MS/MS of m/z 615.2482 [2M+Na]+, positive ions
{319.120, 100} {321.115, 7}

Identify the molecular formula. C15H21ClN2O2
Elemental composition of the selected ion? C30H42Cl2N4NaO4+
Instrument: Bruker timsTOF Pro 2
CE: 40 eV
Collision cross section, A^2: 232.3
